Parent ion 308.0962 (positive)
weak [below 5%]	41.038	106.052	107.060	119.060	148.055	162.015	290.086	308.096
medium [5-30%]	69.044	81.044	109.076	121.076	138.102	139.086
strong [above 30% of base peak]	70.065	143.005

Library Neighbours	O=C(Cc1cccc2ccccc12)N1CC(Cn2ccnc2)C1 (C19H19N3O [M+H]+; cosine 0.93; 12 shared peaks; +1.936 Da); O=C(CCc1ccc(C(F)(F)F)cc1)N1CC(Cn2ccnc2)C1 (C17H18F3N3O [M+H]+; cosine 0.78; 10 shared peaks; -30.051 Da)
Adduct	[M+H]+
Candidate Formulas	C15H15ClFN3O (+0.5 ppm), C8H17N7O2S2 (+1.3 ppm), C17H19Cl2N (-1.7 ppm), C7H19ClFN5O3S (+2.6 ppm), C11H16F2N3O3P (-2.6 ppm); 24 CHNOPSFCl formulas within 5 ppm
Formula	C15H15ClFN3O
Smiles	n1(CC2CN(C(=O)Cc3c(F)cccc3Cl)C2)ccnc1
Instrument	Orbitrap ID-X
Collision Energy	45% (normalized)
